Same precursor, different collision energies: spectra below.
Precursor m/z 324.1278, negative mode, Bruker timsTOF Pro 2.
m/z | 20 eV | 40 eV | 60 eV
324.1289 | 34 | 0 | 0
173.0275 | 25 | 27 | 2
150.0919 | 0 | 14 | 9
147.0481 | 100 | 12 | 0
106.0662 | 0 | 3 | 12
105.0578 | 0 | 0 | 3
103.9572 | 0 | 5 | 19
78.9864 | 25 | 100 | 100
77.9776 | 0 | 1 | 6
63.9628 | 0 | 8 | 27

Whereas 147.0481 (C6H11O2S-) is the most intense fragment under gentle conditions, 78.9864 (CH3O2S-) prevails under harsh ones.
How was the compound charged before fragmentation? [M-H]-
Chemical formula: C16H23NO4S
Candidate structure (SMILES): CCOCc1cccc(NC(=O)CS(=O)(=O)C2CCCC2)c1
